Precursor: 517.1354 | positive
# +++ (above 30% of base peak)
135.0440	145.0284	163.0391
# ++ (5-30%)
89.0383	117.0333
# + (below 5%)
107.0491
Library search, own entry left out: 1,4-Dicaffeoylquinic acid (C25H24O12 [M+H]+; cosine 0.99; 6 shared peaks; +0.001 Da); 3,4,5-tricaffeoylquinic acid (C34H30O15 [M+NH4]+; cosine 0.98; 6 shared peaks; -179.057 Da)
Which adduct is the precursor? [M+H]+
Formulas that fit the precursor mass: C20H27F3O10S (+0.8 ppm), C25H24O12 (+2.6 ppm), C17H34ClFO10S2 (+3.0 ppm), C24H22F6N2O2S (-4.8 ppm); 280 CHNOPSFCl formulas within 5 ppm
Assigned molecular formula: C25H24O12
Ion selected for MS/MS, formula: C25H25O12+
Are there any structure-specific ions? 163.0391 = caffeoyl acylium
Biosynthetic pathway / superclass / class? Shikimates and Phenylpropanoids; Phenylpropanoids (C6-C3)
SMILES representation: C(=CC(=O)OC1(C(=O)O)CC(O)C(O)C(OC(=O)C=Cc2ccc(O)c(O)c2)C1)c1ccc(O)c(O)c1
Title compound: Cynarin
Source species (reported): Echinacea angustifolia, Cynara cardunculus, Echinacea purpurea and 7 more
Which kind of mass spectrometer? Orbitrap ID-X
Energy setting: NCE 60%
